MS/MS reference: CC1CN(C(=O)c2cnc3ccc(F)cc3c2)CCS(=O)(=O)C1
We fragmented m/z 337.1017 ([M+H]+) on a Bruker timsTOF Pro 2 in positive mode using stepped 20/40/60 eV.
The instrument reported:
101.0390 2
126.0346 2
146.0408 36
148.0564 17
174.0356 36
176.0517 28
337.1022 100
